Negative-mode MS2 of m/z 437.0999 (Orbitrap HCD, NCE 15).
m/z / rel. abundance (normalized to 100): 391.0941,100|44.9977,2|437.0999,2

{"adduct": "[M+HCOO]-", "formula": "C16H19F3N2O4S", "smiles": "O=C(NCc1ccc(OCC(F)(F)F)nc1)C1CC12CCS(=O)(=O)CC2"}
